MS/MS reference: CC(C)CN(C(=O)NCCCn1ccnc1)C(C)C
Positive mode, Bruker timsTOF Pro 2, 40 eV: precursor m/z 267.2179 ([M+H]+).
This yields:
abundant, 30-100%: 157.1344 [C8H17N2O+] 199.1812 [C11H23N2O+] 100.0764 [C5H10NO+] 142.1237 [C8H16NO+]. less abundant, 5-30%: 152.0822 [C7H10N3O+] 101.0718 [C4H9N2O+] 143.1200 [C7H15N2O+]. low abundance, 0-5%: 69.0454 [C3H5N2+].
CCS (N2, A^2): 169.5
